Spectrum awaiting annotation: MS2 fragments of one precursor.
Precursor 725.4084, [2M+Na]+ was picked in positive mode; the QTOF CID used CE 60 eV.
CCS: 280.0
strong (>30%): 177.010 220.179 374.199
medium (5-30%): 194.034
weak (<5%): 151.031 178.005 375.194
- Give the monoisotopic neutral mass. 351.2093
- Precursor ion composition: C34H58N10NaO2S2+
- Based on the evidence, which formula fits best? C17H29N5OS
- Structure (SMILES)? CN1CCC(N2CCC(NC(=O)NCCc3nccs3)CC2)CC1
